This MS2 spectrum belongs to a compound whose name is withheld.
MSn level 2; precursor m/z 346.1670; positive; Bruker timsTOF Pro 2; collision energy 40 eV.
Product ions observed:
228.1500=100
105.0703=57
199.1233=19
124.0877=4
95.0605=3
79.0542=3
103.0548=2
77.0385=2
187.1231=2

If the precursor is [M+H]+, then M = 346.1670 - 1.0073 = 345.1597 Da.
Of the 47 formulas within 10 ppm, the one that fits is C20H19N5O (+2.2 ppm, RDBE 14).
Which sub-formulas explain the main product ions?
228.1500 C14H18N3+, loss of C6H2N2O
199.1233 C13H15N2+, loss of C7H5N3O
124.0877 C6H10N3+, loss of C14H10N2O
105.0703 C8H9+, loss of C12H11N5O
Putative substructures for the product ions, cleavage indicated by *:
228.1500 *N1CCc2c(ncn2CCc2ccccc2)C1
124.0877 *N1CCc2c(ncn2*)C1
105.0703 *CCc1ccccc1
It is 5-[1-(2-phenylethyl)-1H,4H,5H,6H,7H-imidazo[4,5-c]pyridine-5-carbonyl]-1H-pyrrole-3-carbonitrile, C20H19N5O; SMILES string N#Cc1c[nH]c(C(=O)N2CCc3c(ncn3CCc3ccccc3)C2)c1.
